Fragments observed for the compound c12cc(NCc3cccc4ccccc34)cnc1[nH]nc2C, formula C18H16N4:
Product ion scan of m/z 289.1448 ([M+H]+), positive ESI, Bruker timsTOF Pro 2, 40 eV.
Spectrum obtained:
148.0753:100[C7H8N4+] 141.0708:52[C11H9+] 121.0643:28 120.0565:8[C6H6N3+] 107.0487:6 115.0551:4 161.0829:4[C8H9N4+] 289.1447:4[C18H17N4+] 147.0670:2[C7H7N4+] 134.0720:2[C7H8N3+] 94.0530:2 153.0699:2 80.0373:2
Collision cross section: 171.9
